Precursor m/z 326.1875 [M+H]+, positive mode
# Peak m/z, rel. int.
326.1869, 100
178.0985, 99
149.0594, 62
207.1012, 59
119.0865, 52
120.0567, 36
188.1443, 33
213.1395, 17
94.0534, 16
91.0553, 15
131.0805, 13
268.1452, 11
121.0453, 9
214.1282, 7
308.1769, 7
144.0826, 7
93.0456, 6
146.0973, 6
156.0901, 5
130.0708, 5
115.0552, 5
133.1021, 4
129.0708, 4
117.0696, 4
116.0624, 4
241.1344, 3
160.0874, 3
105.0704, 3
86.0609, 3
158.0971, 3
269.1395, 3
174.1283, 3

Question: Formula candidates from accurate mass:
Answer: C16H24FN3O3 (+0.2 ppm), C17H28NO3P (-1.4 ppm), C13H25F2N3O4 (-3.3 ppm), C19H23N3O2 (+3.7 ppm), C11H28ClN7S (-4.1 ppm); 26 CHNOPSFCl formulas within 10 ppm
Question: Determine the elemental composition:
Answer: C19H23N3O2
Question: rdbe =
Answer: 10
Question: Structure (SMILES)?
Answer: Cc1ccc(C)c(C2CN(C(=O)c3ccc(C)nn3)C(C)CO2)c1
Question: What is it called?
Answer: 2-(2,5-dimethylphenyl)-5-methyl-4-(6-methylpyridazine-3-carbonyl)morpholine
Question: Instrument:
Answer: Bruker timsTOF Pro 2
Question: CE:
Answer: 20/40/60 eV combined
Question: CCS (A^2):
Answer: 172.5
